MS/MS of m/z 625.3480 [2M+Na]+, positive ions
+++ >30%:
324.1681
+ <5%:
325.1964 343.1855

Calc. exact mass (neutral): 301.1790
Formula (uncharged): C17H23N3O2
Proposed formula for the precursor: C34H46N6NaO4+
Peak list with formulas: 324.1681 C17H23N3NaO2+
Instrument: Bruker timsTOF Pro 2
Which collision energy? 20 eV
CCS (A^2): 261.7
